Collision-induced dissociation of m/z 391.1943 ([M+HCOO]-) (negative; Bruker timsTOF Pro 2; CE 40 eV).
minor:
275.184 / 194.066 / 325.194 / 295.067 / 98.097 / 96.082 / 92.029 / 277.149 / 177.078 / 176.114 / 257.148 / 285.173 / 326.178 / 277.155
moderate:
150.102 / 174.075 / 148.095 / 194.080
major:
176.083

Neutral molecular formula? C16H25F3N4O. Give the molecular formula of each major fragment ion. 194.080 C8H11F3NO-; 176.083 C9H10N3O-; 150.102 C8H12N3-; 148.095 C7H12F2N-. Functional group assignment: urea, piperidine, pyrazole, trifluoromethyl. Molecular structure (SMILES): CC(C)(C)CC(NC(=O)N1CCCCC1c1cn[nH]c1)C(F)(F)F. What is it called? 2-(1H-pyrazol-4-yl)-N-(1,1,1-trifluoro-4,4-dimethylpentan-2-yl)piperidine-1-carboxamide.
